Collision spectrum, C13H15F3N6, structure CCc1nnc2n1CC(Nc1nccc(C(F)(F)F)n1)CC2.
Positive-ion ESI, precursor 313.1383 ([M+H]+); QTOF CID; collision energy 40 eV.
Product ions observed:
```text
(313.1391, 11) <C13H16F3N6+>
(216.0752, 12) <C9H9F3N3+>
(202.0592, 51) <C8H7F3N3+>
(182.0532, 5) <C8H6F2N3+>
(176.0439, 25) <C6H5F3N3+>
(164.0442, 7) <C5H5F3N3+>
(150.1033, 100) <C8H12N3+>
(148.0878, 5) <C8H10N3+>
(138.1038, 8) <C7H12N3+>
(135.0798, 4)
(124.0879, 12) <C6H10N3+>
(95.0615, 7) <C5H7N2+>
```
Collision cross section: 164.7
